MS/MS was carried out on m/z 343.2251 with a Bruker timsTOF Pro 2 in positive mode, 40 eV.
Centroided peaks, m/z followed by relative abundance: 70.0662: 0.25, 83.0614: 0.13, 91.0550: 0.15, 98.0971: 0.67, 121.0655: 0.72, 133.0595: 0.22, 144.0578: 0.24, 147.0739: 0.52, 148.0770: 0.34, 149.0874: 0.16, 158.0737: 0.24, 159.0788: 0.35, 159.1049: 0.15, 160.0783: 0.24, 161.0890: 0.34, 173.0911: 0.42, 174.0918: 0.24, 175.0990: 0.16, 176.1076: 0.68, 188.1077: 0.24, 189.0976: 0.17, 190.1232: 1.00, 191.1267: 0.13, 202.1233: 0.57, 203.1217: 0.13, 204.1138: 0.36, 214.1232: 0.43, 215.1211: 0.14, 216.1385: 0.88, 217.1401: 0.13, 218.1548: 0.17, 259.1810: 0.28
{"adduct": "[M+H]+", "neutral_mass": "342.2168", "formula": "C18H26N6O", "precursor_ion": "C18H27N6O+", "fragments": "216.1385 C14H18NO+, 190.1232 C12H16NO+, 121.0655 C8H9O+", "diagnostic_ions": "70.0662 = pyrrolinium (proline/pyrrolidine immonium)", "groups": "methoxy, secondary amine, tertiary amine, benzene ring, pyrrolidine", "smiles": "COc1cccc(C2C(NC(C)c3nnnn3C)CCN2C2CC2)c1", "name": "1-cyclopropyl-2-(3-methoxyphenyl)-N-[1-(1-methyl-1H-1,2,3,4-tetrazol-5-yl)ethyl]pyrrolidin-3-amine"}
